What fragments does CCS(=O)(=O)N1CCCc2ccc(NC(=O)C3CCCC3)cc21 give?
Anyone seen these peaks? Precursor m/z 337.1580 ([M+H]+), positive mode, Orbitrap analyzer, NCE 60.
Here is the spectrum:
69.0695 | 578 C5H9+
97.0644 | 31 C6H9O+
119.0488 | 22
120.0679 | 24
130.0647 | 172 C9H8N+
132.0678 | 41
132.0803 | 31 C9H10N+
145.0757 | 28 C9H9N2+
147.0913 | 1000 C9H11N2+
148.0991 | 884 C9H12N2+
243.1493 | 92 C15H19N2O+
244.1572 | 27 C15H20N2O+
